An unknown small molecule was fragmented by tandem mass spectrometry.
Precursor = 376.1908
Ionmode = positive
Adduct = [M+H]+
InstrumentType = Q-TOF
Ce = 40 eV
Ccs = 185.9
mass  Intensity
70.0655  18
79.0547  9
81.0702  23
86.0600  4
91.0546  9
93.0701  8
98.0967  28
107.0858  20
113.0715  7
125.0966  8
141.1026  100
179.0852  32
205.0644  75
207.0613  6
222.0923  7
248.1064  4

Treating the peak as [M+H]+ leaves a neutral of 376.1908 - 1.0073 = 375.1835 Da.
The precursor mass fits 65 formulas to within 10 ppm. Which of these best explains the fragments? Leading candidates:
C16H29N3O5S +1.9 ppm, 95%
C18H26N5O2P +3.0 ppm, 89%
C14H26FN7O2S -4.7 ppm, 76%
C16H29N3O5S is favoured by the fragmentation data (+1.9 ppm; RDBE 4).
How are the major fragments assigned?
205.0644 C7H13N2O3S+, loss of C9H17NO2
179.0852 C6H15N2O2S+, loss of C10H15NO3
141.1026 C7H13N2O+, loss of C9H17NO4S
98.0967 C6H12N+, loss of C10H18N2O5S
81.0702 C6H9+, loss of C10H21N3O5S
Rough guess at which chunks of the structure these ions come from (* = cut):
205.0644 *C(=O)N1CCC(S(=O)(=O)NCC)C1
179.0852 *N1CCC(S(=O)(=O)NCC)C1
It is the C16H29N3O5S compound drawn as C1COC2(CCOCC2)CC1NC(=O)N1CCC(S(=O)(=O)NCC)C1.
